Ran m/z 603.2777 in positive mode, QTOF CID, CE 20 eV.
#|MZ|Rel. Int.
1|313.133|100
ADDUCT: [2M+Na]+
FORMULA: C16H19FN2O2
